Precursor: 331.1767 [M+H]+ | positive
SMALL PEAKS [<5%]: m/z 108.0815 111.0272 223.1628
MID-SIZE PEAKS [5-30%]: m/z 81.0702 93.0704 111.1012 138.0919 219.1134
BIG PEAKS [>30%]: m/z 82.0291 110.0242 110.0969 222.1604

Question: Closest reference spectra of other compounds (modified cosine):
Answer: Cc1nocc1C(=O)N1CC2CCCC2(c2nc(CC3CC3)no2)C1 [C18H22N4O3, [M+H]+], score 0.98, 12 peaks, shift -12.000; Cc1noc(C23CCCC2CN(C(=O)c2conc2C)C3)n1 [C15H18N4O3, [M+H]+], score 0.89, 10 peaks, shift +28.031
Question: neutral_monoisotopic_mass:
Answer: 330.1692
Question: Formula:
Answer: C17H22N4O3
Question: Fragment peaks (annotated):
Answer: 222.1604 C12H20N3O+, 219.1134 C12H15N2O2+, 138.0919 C8H12NO+, 110.0969 C7H12N+, 110.0242 C5H4NO2+, 93.0704 C7H9+, 82.0291 C4H4NO+, 81.0702 C6H9+
Question: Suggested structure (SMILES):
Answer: Cc1nocc1C(=O)N1CC2CCCC2(c2nc(C(C)C)no2)C1
Question: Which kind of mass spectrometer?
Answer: Bruker timsTOF Pro 2
Question: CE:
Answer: 40 eV
Question: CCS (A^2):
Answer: 174.9
